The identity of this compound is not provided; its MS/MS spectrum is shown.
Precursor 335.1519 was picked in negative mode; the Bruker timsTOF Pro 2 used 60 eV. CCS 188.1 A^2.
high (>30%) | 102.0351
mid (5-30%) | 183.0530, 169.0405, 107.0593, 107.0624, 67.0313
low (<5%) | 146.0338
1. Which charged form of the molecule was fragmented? [M-H]-
2. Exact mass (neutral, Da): 336.1586
3. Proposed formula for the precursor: C19H19N4O2-
4. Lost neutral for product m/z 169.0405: C9H14N2O
5. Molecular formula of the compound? C19H20N4O2
6. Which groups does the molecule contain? amide; nitrile; benzene ring; pyrazole
7. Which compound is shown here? N-[4-(3-cyanophenyl)oxan-4-yl]-1-cyclopropyl-1H-pyrazole-4-carboxamide
8. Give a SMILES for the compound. N#Cc1cccc(C2(NC(=O)c3cnn(C4CC4)c3)CCOCC2)c1
